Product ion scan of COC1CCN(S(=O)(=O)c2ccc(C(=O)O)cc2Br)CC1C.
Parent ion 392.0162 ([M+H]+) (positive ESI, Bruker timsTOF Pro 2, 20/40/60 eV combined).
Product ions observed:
strong (>30%): 114.092 [C6H12NO+] 359.991 [C13H15BrNO4S+] 392.016 [C14H19BrNO5S+]
medium (5-30%): 82.066 [C5H8N+] 98.098 [C6H12N+] 142.951 198.940 [C7H4BrO2+] 262.900
weak (<5%): 96.082 [C6H10N+] 99.106 [C6H13N+] 129.117 [C7H15NO+]
CCS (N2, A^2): 174.6
